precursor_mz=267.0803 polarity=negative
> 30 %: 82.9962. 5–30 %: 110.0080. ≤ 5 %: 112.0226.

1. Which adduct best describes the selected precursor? [M-H]-
2. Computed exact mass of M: 268.0882
3. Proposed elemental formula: C12H16N2O3S
4. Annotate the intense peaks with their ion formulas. 110.0080 C5H4NS-; 82.9962 C4H3S-
5. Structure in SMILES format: O=C(O)C1CCCN1CC(=O)NCc1cccs1
6. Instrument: Bruker timsTOF Pro 2
7. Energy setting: 60 eV
8. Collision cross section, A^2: 164.5
